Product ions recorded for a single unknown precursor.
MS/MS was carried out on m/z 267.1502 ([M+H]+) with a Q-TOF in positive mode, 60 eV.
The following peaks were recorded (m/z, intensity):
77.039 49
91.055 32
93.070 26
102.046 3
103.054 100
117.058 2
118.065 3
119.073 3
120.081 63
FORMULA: C17H18N2O
SMILES: NC(Cc1ccccc1)C(=O)N1Cc2ccccc2C1
